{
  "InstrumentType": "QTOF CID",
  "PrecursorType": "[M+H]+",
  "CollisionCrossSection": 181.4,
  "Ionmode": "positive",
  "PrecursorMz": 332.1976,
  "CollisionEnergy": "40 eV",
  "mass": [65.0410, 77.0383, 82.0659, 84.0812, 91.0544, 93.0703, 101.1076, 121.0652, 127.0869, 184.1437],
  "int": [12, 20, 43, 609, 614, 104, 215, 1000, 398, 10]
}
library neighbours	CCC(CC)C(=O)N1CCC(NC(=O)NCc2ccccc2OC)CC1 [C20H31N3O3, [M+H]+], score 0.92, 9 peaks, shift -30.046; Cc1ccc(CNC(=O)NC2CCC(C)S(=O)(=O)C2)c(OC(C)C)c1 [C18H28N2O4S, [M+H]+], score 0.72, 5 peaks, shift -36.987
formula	C18H25N3O3
fragments	121.0652 C8H9O+, 91.0544 C7H7+, 84.0812 C5H10N+
groups	amide; methoxy; urea; benzene ring; piperidine
name	1-{1-[2-(2-methoxyphenyl)acetyl]piperidin-4-yl}-3-(prop-2-en-1-yl)urea
smiles	C=CCNC(=O)NC1CCN(C(=O)Cc2ccccc2OC)CC1
